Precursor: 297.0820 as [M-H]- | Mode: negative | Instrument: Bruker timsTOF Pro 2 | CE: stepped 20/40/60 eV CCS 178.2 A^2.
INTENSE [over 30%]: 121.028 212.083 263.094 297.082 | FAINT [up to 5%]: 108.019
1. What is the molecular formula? C15H14N4OS
2. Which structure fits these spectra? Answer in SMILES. O=C(Nc1cc(CCc2ccccc2)n[nH]1)c1cscn1
